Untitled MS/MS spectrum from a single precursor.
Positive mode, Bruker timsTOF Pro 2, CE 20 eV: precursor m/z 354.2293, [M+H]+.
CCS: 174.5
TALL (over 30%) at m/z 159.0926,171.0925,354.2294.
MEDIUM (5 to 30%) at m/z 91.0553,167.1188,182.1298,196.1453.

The [M+H]+ assignment implies a neutral mass of 354.2293 - 1.0073 = 353.2220 Da.
With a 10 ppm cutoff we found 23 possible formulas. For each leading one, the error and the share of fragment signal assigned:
C20H27N5O +1.3 ppm, 97%
C17H28FN5O2 -1.9 ppm, 44%
C18H32N3O2P -3.4 ppm, 47%
C19H32ClN3O -3.9 ppm, 26%
C17H31N5OS -8.2 ppm, 44%
Formula C20H27N5O matches the most product ion signal (+1.3 ppm, 10 rings plus double bonds).
Explaining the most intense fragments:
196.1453 C10H18N3O+, loss of C10H10N2
182.1298 C9H16N3O+, loss of C11H12N2
171.0925 C11H11N2+, loss of C9H17N3O
167.1188 C9H15N2O+, loss of C11H13N3
159.0926 C10H11N2+, loss of C10H17N3O
Assigned: N-[(1-benzyl-1H-pyrazol-4-yl)methyl]-7-methyl-2,7-diazaspiro[4.4]nonane-2-carboxamide / C20H27N5O / CN1CCC2(CCN(C(=O)NCc3cnn(Cc4ccccc4)c3)C2)C1
